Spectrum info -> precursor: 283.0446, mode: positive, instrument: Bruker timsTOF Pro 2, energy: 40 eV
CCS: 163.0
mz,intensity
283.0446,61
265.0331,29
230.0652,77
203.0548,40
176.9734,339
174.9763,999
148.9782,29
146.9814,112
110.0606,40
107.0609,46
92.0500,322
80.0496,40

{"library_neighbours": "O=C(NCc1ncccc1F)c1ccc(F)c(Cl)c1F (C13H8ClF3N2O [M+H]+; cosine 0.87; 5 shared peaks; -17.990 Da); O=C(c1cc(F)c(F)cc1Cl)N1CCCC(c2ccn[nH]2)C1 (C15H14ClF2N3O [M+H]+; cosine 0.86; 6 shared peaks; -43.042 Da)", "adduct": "[M+H]+", "neutral_mass": "282.0371", "candidate_formulas": "C13H9ClF2N2O (+0.6 ppm), C12H9F2N2O2P (+1.3 ppm), C8H9F3N4O2S (-8.9 ppm); 49 CHNOPSFCl formulas within 10 ppm", "formula": "C13H9ClF2N2O", "groups": "amide; benzene ring; pyridine; aryl fluoride; aryl chloride", "smiles": "O=C(NCc1cccnc1)c1cc(F)c(F)cc1Cl"}
